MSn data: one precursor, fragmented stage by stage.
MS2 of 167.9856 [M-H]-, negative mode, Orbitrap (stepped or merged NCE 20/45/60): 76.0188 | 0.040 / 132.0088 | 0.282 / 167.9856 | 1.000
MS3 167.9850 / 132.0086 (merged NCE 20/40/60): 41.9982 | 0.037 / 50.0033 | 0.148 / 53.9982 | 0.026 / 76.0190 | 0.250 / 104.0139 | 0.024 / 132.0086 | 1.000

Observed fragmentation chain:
C7H3ClNO2-, minus ClH gives C7H2NO2-
Question: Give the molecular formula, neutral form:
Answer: C7H4ClNO2
Question: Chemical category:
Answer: Benzoxazolones
Question: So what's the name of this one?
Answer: chlorzoxazone
Question: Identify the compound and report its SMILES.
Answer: O=c1[nH]c2cc(Cl)ccc2o1
